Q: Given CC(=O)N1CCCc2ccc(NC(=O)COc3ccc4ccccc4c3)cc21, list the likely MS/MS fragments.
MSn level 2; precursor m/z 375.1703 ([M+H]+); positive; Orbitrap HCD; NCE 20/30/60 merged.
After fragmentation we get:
129.069	18
145.088	5
147.091	5
148.099	16
149.107	8
155.060	5
157.065	12
161.071	36
161.107	32
172.076	6
173.083	6
175.086	4
189.102	14
190.110	10
191.118	23
203.118	100
231.113	8
333.160	13
357.160	8
375.171	73
